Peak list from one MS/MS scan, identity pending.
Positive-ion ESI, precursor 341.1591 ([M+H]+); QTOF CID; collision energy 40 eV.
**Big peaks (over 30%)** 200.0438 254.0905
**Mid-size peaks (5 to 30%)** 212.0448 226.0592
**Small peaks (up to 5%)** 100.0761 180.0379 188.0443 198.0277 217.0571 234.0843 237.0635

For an [M+H]+ ion, the uncharged species has mass 341.1591 - 1.0073 = 340.1518 Da.
Taking C16H19F3N4O from the 50 candidates at 10 ppm (+2.1 ppm error, RDBE 8).
Consistent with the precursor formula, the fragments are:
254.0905 C12H11F3N3+, loss of morpholine (C4H9NO)
237.0635 C12H8F3N2+, loss of C4H12N2O
226.0592 C10H7F3N3+, loss of C6H13NO
212.0448 C9H5F3N3+, loss of C7H15NO
200.0438 C8H5F3N3+, loss of C8H15NO
100.0761 C5H10NO+, loss of C11H10F3N3; methylene-morpholinium
Here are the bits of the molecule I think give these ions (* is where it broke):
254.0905 *CC1CCCN1c1nc(C(F)(F)F)ccc1C#N
226.0592 *CCCN(*)c1nc(C(F)(F)F)ccc1C#N
212.0448 *CCN(*)c1nc(C(F)(F)F)ccc1C#N
200.0438 *CN(*)c1nc(C(F)(F)F)ccc1C#N
Structure: n1c(C(F)(F)F)ccc(C#N)c1N1CCCC1CN1CCOCC1 (C16H19F3N4O).
